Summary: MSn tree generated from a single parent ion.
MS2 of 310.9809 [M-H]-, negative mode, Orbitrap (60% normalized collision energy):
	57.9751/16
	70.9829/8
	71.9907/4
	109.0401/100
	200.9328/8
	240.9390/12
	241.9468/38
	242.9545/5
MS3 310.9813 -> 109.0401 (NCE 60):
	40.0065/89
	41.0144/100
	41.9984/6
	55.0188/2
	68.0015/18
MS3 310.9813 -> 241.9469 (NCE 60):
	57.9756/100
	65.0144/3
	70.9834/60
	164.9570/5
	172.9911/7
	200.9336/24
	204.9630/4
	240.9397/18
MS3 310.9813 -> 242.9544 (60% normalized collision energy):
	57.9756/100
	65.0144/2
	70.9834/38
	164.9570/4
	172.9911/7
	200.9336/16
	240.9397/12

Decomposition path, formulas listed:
C13H9Cl2N2OS- -(C4H5O)-> C9H4Cl2N2S-
C13H9Cl2N2OS- -(C4H4O)-> C9H5Cl2N2S-
Question: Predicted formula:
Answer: C13H10Cl2N2OS
Question: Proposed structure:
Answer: O=C(Nc1nc(-c2ccc(Cl)c(Cl)c2)cs1)C1CC1
